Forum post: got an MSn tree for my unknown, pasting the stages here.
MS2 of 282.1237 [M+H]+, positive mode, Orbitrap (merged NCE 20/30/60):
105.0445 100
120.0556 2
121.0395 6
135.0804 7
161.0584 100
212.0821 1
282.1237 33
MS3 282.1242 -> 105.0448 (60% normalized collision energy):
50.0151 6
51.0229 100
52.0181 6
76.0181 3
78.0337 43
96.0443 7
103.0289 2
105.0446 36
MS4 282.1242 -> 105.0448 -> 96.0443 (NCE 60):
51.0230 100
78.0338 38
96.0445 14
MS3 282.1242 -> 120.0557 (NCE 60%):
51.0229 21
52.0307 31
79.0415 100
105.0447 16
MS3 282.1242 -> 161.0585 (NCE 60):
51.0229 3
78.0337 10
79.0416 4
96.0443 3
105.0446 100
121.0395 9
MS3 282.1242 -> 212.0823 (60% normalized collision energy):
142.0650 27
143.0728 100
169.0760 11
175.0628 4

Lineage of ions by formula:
C16H16N3O2+ -(C10H10O2)-> C6H6N3+
C16H16N3O2+ -(C8H9O)-> C8H7N3O+
Q: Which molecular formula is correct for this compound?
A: C16H15N3O2
Q: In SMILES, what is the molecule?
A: Cc1cc(C)cc(OCc2nc(-c3cccnc3)no2)c1
